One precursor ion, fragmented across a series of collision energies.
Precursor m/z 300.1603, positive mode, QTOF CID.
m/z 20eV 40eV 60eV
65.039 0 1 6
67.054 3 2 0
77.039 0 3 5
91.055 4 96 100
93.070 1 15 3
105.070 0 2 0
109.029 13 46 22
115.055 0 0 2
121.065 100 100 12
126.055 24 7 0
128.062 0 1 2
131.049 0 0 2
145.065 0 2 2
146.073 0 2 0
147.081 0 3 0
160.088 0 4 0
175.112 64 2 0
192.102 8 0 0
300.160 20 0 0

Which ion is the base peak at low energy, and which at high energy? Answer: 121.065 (C8H9O+) and 91.055 (C7H7+), respectively.
1. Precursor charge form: [M+H]+
2. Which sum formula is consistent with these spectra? C18H21NO3
3. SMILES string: COc1ccccc1C1(CNC(=O)c2occc2C)CCC1
